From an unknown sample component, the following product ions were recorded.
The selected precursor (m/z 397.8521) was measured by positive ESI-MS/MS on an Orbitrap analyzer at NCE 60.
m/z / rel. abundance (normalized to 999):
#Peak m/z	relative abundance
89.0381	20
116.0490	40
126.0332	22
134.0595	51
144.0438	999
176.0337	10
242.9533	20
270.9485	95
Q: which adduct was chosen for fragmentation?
[M+H]+
MolecularFormula:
C9H5I2NO
Structure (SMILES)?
Oc1c(I)cc(I)c2cccnc12
Name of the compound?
iodoquinol
